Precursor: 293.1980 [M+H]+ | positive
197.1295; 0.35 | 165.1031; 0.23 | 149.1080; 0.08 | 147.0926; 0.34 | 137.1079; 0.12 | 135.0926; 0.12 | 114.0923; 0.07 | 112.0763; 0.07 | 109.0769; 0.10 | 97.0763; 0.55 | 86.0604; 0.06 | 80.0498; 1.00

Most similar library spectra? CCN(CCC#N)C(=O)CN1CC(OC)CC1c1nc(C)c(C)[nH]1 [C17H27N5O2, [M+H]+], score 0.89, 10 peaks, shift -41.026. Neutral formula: C15H24N4O2. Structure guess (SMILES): COC1CC(c2nc(C)c(C)[nH]2)N(CC(=O)NC2CC2)C1. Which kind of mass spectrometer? Bruker timsTOF Pro 2. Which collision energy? 40 eV. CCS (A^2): 170.1.
